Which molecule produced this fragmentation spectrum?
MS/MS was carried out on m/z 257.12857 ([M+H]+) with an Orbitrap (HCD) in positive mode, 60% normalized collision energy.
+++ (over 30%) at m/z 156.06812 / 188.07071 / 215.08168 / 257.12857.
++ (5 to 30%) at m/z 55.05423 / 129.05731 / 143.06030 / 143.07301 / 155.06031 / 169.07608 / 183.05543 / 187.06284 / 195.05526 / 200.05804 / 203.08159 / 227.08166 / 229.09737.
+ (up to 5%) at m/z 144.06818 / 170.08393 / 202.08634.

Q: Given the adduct [M+H]+, what is the neutral mass? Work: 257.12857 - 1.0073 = 256.1213 Da.
Candidates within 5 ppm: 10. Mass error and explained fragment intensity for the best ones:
C6H18FN6O2P 0.0 ppm, 63%
C15H16N2O2 +0.5 ppm, 98%
C7H18ClFN6O -0.7 ppm, 58%
Going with C15H16N2O2 here - most fragments fit it, +0.5 ppm off, RDBE 9.
Major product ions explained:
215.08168 C12H11N2O2+, loss of C3H6
200.05804 C11H8N2O2+, loss of C4H9
188.07071 C11H10NO2+, loss of C4H7N
169.07608 C11H9N2+, loss of C4H8O2
156.06812 C10H8N2+, loss of C5H9O2
155.06031 C10H7N2+, loss of C5H10O2
129.05731 C9H7N+, loss of C6H10NO2
Cleavage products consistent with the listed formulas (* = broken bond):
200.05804 *N(*)c1ccnc2ccc(C(=O)OC)cc12
188.07071 *c1ccnc2ccc(C(=O)OC)cc12
129.05731 *c1ccc2nccc(*)c2c1
Pretty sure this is COC(=O)c1ccc2nccc(N3CCCC3)c2c1 - formula checks out as C15H16N2O2.
